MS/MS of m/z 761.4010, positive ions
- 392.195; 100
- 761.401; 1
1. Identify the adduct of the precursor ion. [2M+Na]+
2. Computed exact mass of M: 369.2052
3. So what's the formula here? C21H27N3O3
4. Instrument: Bruker timsTOF Pro 2
5. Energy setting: 20/40/60 eV combined
6. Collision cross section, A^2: 282.0
